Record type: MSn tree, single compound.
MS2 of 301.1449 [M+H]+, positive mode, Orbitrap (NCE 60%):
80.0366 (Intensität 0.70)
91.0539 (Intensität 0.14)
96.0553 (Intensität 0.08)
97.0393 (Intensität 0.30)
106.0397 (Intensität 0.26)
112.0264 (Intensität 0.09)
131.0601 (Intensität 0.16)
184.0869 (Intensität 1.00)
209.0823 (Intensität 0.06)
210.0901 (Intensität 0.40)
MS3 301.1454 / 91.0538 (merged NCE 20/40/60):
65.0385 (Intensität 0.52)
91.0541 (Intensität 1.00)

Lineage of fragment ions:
C19H17N4+, minus C12H10N4 gives C7H7+
Question: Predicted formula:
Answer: C19H16N4
Question: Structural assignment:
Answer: c1ccc(CNc2c(-c3ccccc3)nc3ncccn23)cc1
